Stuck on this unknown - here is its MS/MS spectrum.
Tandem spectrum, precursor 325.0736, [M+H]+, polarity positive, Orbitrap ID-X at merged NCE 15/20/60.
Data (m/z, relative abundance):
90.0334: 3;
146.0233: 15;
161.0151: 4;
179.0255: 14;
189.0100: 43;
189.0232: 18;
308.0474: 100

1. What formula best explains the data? C18H13ClN2O2
2. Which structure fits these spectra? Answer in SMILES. O=C(Nc1ccccc1C(N)=O)c1cccc2c(Cl)cccc12
